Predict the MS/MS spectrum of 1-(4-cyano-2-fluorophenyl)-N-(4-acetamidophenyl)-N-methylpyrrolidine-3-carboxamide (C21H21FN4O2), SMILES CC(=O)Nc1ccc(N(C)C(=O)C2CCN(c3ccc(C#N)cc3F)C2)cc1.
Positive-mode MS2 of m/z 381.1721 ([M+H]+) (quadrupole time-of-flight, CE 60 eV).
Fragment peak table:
strong (>30%): 147.036
medium (5-30%): 108.069 120.025 121.076 123.092 148.035 187.067 189.083
